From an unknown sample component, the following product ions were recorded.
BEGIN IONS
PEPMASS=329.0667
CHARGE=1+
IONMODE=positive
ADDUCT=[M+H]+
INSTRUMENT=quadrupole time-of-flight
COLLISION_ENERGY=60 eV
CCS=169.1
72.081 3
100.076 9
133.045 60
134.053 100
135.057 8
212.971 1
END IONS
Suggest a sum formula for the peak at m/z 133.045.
C9H6F+
What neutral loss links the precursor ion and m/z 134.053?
C5H12BrN2O
Formula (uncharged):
C14H18BrFN2O
How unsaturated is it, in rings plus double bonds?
6
Functional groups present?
amide, secondary amine, benzene ring, aryl fluoride, aryl bromide
SMILES:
CC(C)(CNC1CCc2c(F)cc(Br)cc21)C(N)=O
What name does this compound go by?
3-[(6-bromo-4-fluoro-2,3-dihydro-1H-inden-1-yl)amino]-2,2-dimethylpropanamide
